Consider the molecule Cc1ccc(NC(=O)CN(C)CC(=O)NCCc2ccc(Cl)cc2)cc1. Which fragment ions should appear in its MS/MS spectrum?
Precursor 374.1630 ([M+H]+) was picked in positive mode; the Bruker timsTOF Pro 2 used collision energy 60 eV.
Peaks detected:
77.0400,4%
91.0553,5%
103.0552,29%
120.0816,53%
139.0315,100%
168.0582,9%
